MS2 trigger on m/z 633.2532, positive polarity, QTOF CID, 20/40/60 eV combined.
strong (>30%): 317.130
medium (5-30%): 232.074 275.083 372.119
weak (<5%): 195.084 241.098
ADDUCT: [2M+H]+
NEUTRAL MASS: 316.1223
FORMULA: C17H17FN2O3
RDBE: 10
GROUPS: amide; phenol; benzene ring; aryl fluoride
NAME: 2-fluoro-4-hydroxy-N-{4-[(propan-2-yl)carbamoyl]phenyl}benzamide
SMILES: c1(C(=O)NC(C)C)ccc(NC(=O)c2ccc(O)cc2F)cc1
